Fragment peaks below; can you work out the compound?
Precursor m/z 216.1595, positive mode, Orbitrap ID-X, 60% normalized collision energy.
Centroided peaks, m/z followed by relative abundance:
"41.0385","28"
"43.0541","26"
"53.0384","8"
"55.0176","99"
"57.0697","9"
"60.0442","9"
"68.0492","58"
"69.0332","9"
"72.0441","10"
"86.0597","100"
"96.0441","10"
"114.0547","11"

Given [M+H]+, one obtains M = 216.1595 - 1.0073 = 215.1522 Da.
The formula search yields C11H21NO3 as the only fit within 5 ppm (error +0.4 ppm; RDBE 2).
Subformula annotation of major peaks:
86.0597 C4H8NO+, loss of C7H14O2
68.0492 C4H6N+, loss of C7H16O3
55.0176 C3H3O+, loss of C8H19NO2
43.0541 C3H7+, loss of C8H15NO3
41.0385 C3H5+, loss of C8H17NO3
Substructures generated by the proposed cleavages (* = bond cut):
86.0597 *CCC(=O)CN
Answer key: Hexaminolevulinate (C11H21NO3); SMILES C(CC(=O)CN)C(=O)OCCCCCC
Class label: Amino acids, peptides, and analogues
